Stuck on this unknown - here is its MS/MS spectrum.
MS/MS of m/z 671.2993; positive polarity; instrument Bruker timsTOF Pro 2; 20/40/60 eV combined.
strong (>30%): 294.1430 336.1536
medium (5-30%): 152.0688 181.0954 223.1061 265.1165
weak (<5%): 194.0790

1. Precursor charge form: [2M+H]+
2. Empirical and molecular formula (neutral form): C14H20F3N3O3
3. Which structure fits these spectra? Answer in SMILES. CC(=O)N1CC(C(=O)NC2CCC(C(F)(F)F)N(C(C)=O)C2)C1
